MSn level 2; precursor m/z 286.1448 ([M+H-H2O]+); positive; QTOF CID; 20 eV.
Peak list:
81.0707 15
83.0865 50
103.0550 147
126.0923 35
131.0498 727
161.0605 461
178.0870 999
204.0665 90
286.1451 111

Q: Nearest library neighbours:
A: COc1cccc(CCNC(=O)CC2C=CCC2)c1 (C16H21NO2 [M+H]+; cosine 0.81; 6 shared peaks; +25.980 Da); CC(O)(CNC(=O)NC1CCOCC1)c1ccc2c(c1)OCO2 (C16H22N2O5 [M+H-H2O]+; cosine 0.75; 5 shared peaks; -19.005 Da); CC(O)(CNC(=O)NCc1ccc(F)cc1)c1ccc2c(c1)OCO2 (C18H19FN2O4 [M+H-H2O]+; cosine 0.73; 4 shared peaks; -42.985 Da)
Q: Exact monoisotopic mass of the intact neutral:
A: 303.1471
Q: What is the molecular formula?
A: C17H21NO4
Q: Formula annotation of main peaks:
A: 204.0665 C11H10NO3+, 178.0870 C10H12NO2+, 161.0605 C10H9O2+, 131.0498 C9H7O+, 126.0923 C7H12NO+, 103.0550 C8H7+, 83.0865 C6H11+
Q: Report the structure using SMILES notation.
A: CC(O)(CC(=O)NC1(c2ccc3c(c2)OCO3)CC1)C1CC1
Q: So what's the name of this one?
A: N-[1-(1,3-dioxaindan-5-yl)cyclopropyl]-3-cyclopropyl-3-hydroxybutanamide
